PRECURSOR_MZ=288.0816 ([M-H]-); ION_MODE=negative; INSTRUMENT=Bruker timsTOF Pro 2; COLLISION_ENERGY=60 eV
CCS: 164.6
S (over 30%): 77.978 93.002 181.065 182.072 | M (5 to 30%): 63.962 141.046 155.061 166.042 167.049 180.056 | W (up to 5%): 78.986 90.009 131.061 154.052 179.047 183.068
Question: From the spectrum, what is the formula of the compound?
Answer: C14H15N3O2S
Question: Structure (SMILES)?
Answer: Cc1cccc2c(NCCS(C)(=O)=O)c(C#N)cnc12
Question: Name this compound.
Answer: 4-[(2-methanesulfonylethyl)amino]-8-methylquinoline-3-carbonitrile
